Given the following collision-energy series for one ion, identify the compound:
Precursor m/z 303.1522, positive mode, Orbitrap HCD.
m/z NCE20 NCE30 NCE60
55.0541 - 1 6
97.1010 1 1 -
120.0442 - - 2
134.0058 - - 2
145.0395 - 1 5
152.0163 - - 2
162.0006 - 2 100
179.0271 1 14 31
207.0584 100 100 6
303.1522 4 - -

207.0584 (C10H11N2OS+) is most intense at low collision energy but is overtaken by 162.0006 (C8H4NOS+) at high collision energy.
Adduct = [M+H]+
Fragments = 207.0584 C10H11N2OS+, 179.0271 C8H7N2OS+, 162.0006 C8H4NOS+
Formula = C17H22N2OS
Smiles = CCSc1nc2ccccc2c(=O)n1C1CCC(C)CC1
